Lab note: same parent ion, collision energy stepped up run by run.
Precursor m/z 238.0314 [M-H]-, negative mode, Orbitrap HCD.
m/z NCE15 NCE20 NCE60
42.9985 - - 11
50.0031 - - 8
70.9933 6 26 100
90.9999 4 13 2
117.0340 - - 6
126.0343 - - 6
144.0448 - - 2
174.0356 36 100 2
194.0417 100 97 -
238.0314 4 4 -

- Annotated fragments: 194.0417 C10H6F2NO-, 174.0356 C10H5FNO-
- Top-ranked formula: C11H7F2NO3
- Structure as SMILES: O=C(O)c1oc(-c2ccccc2)nc1C(F)F
